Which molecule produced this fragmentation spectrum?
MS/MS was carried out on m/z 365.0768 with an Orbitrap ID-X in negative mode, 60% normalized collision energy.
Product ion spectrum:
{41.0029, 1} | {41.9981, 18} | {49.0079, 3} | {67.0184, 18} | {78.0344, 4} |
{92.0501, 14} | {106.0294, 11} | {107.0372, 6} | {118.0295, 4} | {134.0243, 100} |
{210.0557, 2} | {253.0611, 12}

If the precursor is [M-H]-, then M = 365.0768 + 1.0073 = 366.0841 Da.
Candidate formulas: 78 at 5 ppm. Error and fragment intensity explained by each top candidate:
C13H15N6O5P -0.2 ppm, 100%
C14H15ClN6O4 -0.7 ppm, 100%
C11H18N4O8S -1.3 ppm, 100%
C10H13F3N8O2S +1.8 ppm, 100%
C19H14N2O6 -3.0 ppm, 100%
Rather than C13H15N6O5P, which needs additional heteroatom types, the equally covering C19H14N2O6 is selected (-3.0 ppm, RDBE 14).
Working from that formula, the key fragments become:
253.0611 C14H9N2O3-, loss of C5H4O3
134.0243 C7H4NO2-, loss of C12H9NO4
118.0295 C7H4NO-, loss of C12H9NO5
107.0372 C6H5NO-, loss of C13H8NO5
106.0294 C6H4NO-, loss of C13H9NO5
92.0501 C6H6N-, loss of C13H7NO6
78.0344 C5H4N-, loss of C14H9NO6
67.0184 C4H3O-, loss of C15H10N2O5
41.9981 CNO-, loss of C18H13NO5; cyanate
Solution: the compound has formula C19H14N2O6 and SMILES O=C(Nc1ccc(O)c(C(=O)O)c1)c1cccc(NC(=O)c2ccco2)c1.
What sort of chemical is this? Benzenoids > Benzene and substituted derivatives > Anilides
